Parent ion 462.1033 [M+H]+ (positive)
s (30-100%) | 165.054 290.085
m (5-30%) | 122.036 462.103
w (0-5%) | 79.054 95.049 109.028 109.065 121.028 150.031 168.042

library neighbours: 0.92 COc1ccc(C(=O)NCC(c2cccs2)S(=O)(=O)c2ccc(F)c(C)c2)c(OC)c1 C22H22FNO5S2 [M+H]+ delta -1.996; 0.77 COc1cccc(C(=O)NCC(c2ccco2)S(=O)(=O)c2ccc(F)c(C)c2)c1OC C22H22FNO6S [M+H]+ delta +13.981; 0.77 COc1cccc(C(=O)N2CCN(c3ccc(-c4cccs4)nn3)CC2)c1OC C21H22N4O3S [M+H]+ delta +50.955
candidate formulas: C18H19F3N3O6P (-0.7 ppm), C22H23NO6S2 (-1.4 ppm), C10H18ClF6N9OS (+2.7 ppm), C14H22ClF6N3O3S (-3.1 ppm), C15H21ClFN9OS2 (-4.9 ppm); 176 CHNOPSFCl formulas within 5 ppm
formula: C22H23NO6S2
smiles: COc1ccc(S(=O)(=O)C(CNC(=O)c2cccc(OC)c2OC)c2cccs2)cc1
instrument: Orbitrap ID-X
collision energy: merged NCE 15/20/60
